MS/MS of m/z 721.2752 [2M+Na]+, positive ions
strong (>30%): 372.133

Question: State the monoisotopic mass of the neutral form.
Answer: 349.1426
Question: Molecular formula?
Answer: C20H19N3O3
Question: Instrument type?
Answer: Bruker timsTOF Pro 2
Question: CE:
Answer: 20 eV
Question: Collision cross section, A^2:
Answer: 247.7
